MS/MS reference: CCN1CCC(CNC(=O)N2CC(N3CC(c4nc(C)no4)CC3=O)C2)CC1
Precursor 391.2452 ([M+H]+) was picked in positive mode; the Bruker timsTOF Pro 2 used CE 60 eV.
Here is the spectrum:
{"mz_array": [72.0816,82.0660,84.0816,94.0659,96.0815,97.0890,98.0969,122.0607,124.1128,126.1282,165.0661,169.1340], "intensity_array": [9,2,7,2,3,3,9,2,7,50,6,100]}
CCS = 193.5
